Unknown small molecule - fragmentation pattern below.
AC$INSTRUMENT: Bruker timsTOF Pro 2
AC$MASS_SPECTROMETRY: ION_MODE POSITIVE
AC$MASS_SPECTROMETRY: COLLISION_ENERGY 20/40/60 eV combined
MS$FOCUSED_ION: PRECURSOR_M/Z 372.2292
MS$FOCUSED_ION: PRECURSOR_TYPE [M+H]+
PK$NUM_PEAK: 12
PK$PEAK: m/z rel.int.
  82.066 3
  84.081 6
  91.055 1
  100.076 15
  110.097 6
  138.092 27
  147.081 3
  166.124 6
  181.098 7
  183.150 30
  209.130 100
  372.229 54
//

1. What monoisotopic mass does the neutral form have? 371.2209
2. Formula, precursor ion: C21H30N3O3+
3. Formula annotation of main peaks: 209.130 C11H17N2O2+, 183.150 C10H19N2O+, 181.098 C9H13N2O2+, 138.092 C8H12NO+, 100.076 C5H10NO+
4. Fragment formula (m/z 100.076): C5H10NO+
5. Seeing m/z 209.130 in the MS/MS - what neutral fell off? C10H13NO
6. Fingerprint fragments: 84.081 = tetrahydropyridinium (piperidine type)
7. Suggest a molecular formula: C21H29N3O3
8. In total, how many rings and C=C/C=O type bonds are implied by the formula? 9
9. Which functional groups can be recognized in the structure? lactam; urea; benzene ring; piperidine
10. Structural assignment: O=C(NCC1CCOc2ccccc21)N1CCC(N2CCCCC2=O)CC1
